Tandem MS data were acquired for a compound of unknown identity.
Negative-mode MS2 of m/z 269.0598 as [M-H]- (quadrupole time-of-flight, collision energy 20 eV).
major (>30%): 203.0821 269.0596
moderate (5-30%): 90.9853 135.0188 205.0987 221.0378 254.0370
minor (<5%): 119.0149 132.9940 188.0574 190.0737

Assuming [M-H]-, what neutral mass results? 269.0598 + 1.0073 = 270.0671 Da.
10 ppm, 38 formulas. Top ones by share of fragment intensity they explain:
C11H14N2O4S -1.3 ppm, 100%
C6H15ClN6O2S +1.9 ppm, 100%
C8H15FN2O5S -5.5 ppm, 96%
C9H19O5PS -7.4 ppm, 90%
Parsimony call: C11H14N2O4S (-1.3 ppm, RDBE 6) beats C6H15ClN6O2S, which covers the fragments equally but needs more heteroatom kinds.
Assign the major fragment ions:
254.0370 C10H10N2O4S-, loss of a methyl radical (CH3)
221.0378 C10H9N2O2S-, loss of CH4O2
205.0987 C11H13N2O2-, loss of sulfur dioxide (O2S)
203.0821 C11H11N2O2-, loss of H2O2S
190.0737 C10H10N2O2-, loss of CH3O2S
135.0188 C6H3N2O2-, loss of C5H10O2S
90.9853 C2H3O2S-, loss of C9H10N2O2
Spectrum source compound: COc1ccc(NC(=O)C2CCS(=O)(=O)C2)cn1, C11H14N2O4S.
